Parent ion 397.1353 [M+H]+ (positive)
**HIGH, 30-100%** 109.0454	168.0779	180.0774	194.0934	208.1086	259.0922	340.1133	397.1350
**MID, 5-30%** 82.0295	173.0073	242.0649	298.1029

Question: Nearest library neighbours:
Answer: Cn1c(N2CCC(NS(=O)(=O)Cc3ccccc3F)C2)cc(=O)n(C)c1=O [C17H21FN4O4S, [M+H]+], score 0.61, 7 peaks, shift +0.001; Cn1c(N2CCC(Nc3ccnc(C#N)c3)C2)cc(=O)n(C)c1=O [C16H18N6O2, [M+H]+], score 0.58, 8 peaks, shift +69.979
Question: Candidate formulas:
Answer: C18H25N2O4PS (+1.9 ppm), C16H23ClF6O2 (-2.7 ppm), C17H21FN4O4S (+3.2 ppm), C10H22ClN10O3P (-5.6 ppm), C13H23ClFN6O3P (+9.7 ppm); 171 CHNOPSFCl formulas within 10 ppm
Question: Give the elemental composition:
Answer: C17H21FN4O4S
Question: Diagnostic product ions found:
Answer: 109.0454 = fluorobenzyl
Question: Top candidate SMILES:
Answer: Cc1ccc(F)cc1S(=O)(=O)NC1CCN(c2cc(=O)n(C)c(=O)n2C)C1
Question: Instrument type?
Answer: Bruker timsTOF Pro 2
Question: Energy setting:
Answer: 40 eV
Question: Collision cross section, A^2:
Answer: 187.3
